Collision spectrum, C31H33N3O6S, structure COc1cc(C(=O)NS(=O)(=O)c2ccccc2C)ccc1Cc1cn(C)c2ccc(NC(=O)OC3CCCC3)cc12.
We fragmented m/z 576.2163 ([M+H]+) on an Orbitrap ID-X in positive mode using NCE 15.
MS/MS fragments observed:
big peaks [> 30 %]:
355.129
mid-size peaks [5–30 %]:
311.139,423.192,464.164
small peaks [≤ 5 %]:
293.129,319.107,337.118
